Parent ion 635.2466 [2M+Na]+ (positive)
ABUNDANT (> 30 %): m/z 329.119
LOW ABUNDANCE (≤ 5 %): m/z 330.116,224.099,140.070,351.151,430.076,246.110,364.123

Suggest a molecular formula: C15H16F2N4O
How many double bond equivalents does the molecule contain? 9
Instrument: Bruker timsTOF Pro 2
CE: 40 eV
Collision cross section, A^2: 235.7
